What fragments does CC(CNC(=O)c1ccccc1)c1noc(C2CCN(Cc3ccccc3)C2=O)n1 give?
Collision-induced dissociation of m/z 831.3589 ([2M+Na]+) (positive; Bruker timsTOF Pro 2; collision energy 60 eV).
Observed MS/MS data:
  427.1750, Intensität 100
  266.0897, Intensität 4
  226.0961, Intensität 8
